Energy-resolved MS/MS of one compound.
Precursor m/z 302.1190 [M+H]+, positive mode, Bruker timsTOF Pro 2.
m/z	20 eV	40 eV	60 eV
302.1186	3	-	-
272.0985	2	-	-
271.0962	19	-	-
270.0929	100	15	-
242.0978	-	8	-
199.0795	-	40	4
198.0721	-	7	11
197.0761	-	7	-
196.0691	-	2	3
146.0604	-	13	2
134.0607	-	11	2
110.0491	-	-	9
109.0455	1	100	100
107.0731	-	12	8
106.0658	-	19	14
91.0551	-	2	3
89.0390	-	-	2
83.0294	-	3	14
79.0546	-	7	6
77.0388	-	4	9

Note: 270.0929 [C16H13FNO2+] is the top peak at low CE, replaced by 109.0455 [C7H6F+] once the energy is high.
fragments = 270.0929 C16H13FNO2+, 199.0795 C13H10FN+, 198.0721 C13H9FN+, 146.0604 C9H8NO+, 109.0455 C7H6F+, 107.0731 C7H9N+
formula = C17H16FNO3
smiles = COC(=O)c1ccc(C)c(NC(=O)Cc2ccc(F)cc2)c1
name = methyl 3-[2-(4-fluorophenyl)acetamido]-4-methylbenzoate
